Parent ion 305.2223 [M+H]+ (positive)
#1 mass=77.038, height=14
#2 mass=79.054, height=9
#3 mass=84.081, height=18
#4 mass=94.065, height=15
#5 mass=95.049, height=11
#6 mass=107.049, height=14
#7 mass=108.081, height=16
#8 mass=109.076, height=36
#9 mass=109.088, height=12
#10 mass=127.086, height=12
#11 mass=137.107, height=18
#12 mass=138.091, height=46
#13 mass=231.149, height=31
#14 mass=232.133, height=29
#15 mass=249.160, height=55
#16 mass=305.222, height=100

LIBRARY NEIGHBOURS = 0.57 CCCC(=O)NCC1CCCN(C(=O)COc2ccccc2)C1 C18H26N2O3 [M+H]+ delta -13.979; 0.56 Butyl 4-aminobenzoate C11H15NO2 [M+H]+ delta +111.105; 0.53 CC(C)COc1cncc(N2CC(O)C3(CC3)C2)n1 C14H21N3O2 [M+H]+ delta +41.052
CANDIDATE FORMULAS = C18H28N2O2 (-0.2 ppm), C13H29ClN6 (+2.6 ppm), C15H29FN2O3 (-3.9 ppm); 5 CHNOPSFCl formulas within 5 ppm
FORMULA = C18H28N2O2
FRAGMENTS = 249.160 C14H21N2O2+; 232.133 C14H18NO2+; 231.149 C14H19N2O+; 138.091 C8H12NO+; 109.076 C6H9N2+
DIAGNOSTIC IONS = 77.038 = phenyl
SMILES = CC(C)(C)NC(=O)C1CCN(CCCOc2ccccc2)C1
NAME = N-tert-butyl-1-(3-phenoxypropyl)pyrrolidine-3-carboxamide
INSTRUMENT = Orbitrap ID-X, MSn scans merged into one pseudo-MS2
COLLISION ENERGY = NCE 20/40/45/60 merged
